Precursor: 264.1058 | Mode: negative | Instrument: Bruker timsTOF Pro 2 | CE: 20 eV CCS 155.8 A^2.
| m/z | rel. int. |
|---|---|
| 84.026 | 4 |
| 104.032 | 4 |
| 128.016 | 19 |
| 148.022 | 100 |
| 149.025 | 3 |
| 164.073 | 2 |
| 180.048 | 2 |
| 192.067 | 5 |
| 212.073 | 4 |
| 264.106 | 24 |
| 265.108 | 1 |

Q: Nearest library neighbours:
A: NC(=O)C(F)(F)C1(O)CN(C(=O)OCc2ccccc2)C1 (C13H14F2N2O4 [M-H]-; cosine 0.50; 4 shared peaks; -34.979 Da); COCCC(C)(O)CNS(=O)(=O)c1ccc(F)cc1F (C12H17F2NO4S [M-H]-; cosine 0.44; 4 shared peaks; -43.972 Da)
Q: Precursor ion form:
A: [M-H]-
Q: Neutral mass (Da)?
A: 265.1126
Q: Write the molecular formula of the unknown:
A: C11H17F2NO4
Q: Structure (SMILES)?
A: C(=O)(OC)C(C)NC(=O)C(F)(F)C1(O)CCCC1
